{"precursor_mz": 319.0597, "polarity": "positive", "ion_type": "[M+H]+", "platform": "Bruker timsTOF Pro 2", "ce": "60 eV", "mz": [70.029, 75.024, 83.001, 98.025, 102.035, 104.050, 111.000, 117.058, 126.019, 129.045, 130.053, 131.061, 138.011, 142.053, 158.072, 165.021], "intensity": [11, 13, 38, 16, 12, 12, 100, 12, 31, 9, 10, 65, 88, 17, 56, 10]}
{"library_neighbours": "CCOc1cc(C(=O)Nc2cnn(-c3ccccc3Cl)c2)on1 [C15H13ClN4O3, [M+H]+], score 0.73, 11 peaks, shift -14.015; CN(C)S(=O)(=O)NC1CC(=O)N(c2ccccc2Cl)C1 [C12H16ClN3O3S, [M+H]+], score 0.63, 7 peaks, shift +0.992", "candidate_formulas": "C9H8F2N6O5 (0.0 ppm), C14H11ClN4O3 (+1.4 ppm), C14H14Cl2F2N2 (+7.0 ppm), C9H11FN6O4S (-7.0 ppm), C13H12F2O7 (-8.4 ppm); 91 CHNOPSFCl formulas within 10 ppm", "formula": "C14H11ClN4O3", "fragments": "158.072 C9H8N3+, 126.019 C5H4NO3+, 111.000 C6H4Cl+", "smiles": "COc1cc(C(=O)Nc2cnn(-c3ccccc3Cl)c2)on1"}
